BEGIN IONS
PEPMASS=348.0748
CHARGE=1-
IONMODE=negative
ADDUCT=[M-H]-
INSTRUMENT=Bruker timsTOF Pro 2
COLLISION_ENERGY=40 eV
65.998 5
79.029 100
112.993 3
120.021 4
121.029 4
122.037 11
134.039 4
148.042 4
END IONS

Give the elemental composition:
C16H16ClN3O4
Seeing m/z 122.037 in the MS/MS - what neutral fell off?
C11H11ClO3
Molecular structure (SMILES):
COC(c1ccccc1Cl)C(C)NC(=O)c1cnc(C(=O)O)cn1
Name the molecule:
5-{[1-(2-chlorophenyl)-1-methoxypropan-2-yl]carbamoyl}pyrazine-2-carboxylic acid
